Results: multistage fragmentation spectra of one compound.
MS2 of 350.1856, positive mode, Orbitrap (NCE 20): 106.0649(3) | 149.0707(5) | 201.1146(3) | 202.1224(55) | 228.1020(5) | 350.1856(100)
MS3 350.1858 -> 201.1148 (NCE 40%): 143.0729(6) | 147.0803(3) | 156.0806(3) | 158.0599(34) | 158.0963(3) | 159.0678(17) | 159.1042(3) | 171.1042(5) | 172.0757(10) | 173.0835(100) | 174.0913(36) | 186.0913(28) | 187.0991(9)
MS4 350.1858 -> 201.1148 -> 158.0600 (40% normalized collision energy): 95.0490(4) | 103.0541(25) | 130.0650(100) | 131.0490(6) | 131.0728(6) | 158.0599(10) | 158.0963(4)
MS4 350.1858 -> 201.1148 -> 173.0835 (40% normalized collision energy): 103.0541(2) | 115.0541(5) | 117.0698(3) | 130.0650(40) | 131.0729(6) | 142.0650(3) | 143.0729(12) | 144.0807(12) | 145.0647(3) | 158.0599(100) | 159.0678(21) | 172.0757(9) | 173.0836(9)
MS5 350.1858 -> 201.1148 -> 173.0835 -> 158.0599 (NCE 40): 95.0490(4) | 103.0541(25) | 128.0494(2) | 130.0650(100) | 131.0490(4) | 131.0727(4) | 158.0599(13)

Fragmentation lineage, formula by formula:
C21H24N3O2+ -(C8H9N2O)-> C13H15NO+ -(C3H7)-> C10H8NO+
C21H24N3O2+ -(C8H9N2O)-> C13H15NO+ -(C2H4)-> C11H11NO+ -(CH3)-> C10H8NO+
Adduct: [M+H]+
Formula: C21H23N3O2
Smiles: c1(C(C)NC(=O)c2cc(-c3ccc(OC)cc3)cn2CC)cccnc1
Name: 1-ETHYL-4-(4-METHOXYPHENYL)-N-[1-(PYRIDIN-3-YL)ETHYL]-1H-PYRROLE-2-CARBOXAMIDE
